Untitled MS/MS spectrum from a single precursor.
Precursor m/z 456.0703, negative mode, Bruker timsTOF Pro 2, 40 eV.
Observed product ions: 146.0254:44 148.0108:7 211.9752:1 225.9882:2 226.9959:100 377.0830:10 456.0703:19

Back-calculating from [M-H]-, 456.0703 + 1.0073 yields a neutral mass of 457.0776 Da.
Mass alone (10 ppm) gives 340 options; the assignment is C21H19N3O5S2, error +2.1 ppm, RDBE 14.
Subformula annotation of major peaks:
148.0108 C7H4N2S-, loss of C14H14NO5S
146.0254 C8H4NO2-, loss of C13H14N2O3S2
Possible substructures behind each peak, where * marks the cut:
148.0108 *Nc1nc2ccc(*)cc2s1
146.0254 *N1C(=O)c2ccccc2C1=O
Answer: C21H19N3O5S2, CC(C)C(C(=O)Nc1nc2ccc(S(C)(=O)=O)cc2s1)N1C(=O)c2ccccc2C1=O
